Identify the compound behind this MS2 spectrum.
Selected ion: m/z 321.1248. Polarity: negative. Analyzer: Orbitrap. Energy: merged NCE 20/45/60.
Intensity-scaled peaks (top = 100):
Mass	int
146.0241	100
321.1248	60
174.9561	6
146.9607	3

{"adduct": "[M-H]-", "formula": "C19H18N2O3", "smiles": "c1(C(=O)NN2C(=O)c3ccccc3C2=O)ccc(C(C)(C)C)cc1"}
